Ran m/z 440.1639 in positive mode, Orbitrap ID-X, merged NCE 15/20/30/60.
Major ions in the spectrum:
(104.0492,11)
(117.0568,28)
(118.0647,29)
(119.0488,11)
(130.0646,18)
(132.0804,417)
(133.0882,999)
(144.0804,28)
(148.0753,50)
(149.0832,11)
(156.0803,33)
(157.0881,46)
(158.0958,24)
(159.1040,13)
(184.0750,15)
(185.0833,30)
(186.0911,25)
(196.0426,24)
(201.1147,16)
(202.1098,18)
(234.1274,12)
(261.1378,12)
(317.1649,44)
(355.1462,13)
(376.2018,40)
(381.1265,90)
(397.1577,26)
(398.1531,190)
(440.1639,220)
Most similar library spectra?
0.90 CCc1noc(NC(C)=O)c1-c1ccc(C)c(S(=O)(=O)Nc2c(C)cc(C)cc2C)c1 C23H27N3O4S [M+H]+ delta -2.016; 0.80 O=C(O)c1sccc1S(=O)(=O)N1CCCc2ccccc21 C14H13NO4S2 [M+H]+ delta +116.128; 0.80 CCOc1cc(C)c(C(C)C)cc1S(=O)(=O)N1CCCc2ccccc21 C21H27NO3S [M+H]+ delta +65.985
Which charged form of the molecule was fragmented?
[M+H]+
Formulas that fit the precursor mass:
C23H25N3O4S (+0.1 ppm), C14H29Cl2F2N5O4 (+0.4 ppm), C12H25ClF3N7O5 (+1.9 ppm), C11H26ClF3N9O2P (-4.9 ppm); 98 CHNOPSFCl formulas within 5 ppm
Chemical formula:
C23H25N3O4S
Which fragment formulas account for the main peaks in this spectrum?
398.1531 C21H24N3O3S+; 381.1265 C21H21N2O3S+; 157.0881 C11H11N+; 133.0882 C9H11N+; 132.0804 C9H10N+
Assigned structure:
CCc1noc(NC(C)=O)c1-c1ccc(C)c(S(=O)(=O)N2CCCc3ccccc32)c1
Common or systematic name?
N-{3-ETHYL-4-[4-METHYL-3-(1,2,3,4-TETRAHYDROQUINOLINE-1-SULFONYL)PHENYL]-1,2-OXAZOL-5-YL}ACETAMIDE
